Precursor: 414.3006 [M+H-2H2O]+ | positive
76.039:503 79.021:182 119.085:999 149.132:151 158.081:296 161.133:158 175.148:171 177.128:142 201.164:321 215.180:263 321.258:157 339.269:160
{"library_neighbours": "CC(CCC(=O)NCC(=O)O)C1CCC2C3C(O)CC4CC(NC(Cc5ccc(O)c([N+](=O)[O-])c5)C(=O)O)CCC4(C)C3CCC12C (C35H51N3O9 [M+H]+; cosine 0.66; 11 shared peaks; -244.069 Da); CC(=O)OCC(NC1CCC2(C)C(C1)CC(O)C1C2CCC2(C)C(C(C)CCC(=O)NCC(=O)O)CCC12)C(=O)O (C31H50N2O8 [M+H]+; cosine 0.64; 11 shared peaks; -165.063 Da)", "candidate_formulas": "C26H43NO5 (+0.7 ppm), C27H47NS2 (-1.2 ppm), C24H45F2NO2S (+1.2 ppm), C27H44FNOS (+3.8 ppm); 15 CHNOPSFCl formulas within 5 ppm", "formula": "C26H43NO5", "neutral_losses": "C2H5NO2 (glycine) to 339.269", "class": "Bile acids, alcohols and derivatives", "smiles": "CC(CCC(=O)NCC(=O)O)C1CCC2C3C(O)CC4CC(O)CCC4(C)C3CCC12C", "instrument": "Orbitrap ID-X", "collision_energy": "NCE 30"}
